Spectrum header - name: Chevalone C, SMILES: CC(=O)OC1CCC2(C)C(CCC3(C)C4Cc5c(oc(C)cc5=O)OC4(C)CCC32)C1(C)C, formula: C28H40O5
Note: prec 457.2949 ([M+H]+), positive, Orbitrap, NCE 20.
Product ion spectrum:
W (up to 5%): 149.132, 203.180, 257.227 | M (5 to 30%): 207.102 | S (over 30%): 139.039, 259.242, 397.274, 457.295
